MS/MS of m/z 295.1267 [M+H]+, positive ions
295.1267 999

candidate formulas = C18H18N2S (+1.2 ppm), C9H18F4N2O4 (-2.9 ppm), C16H20FO2P (+3.2 ppm), C9H19ClN6O3 (-4.4 ppm); 17 CHNOPSFCl formulas within 5 ppm
formula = C18H18N2S
instrument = Orbitrap ID-X
collision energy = NCE 20%
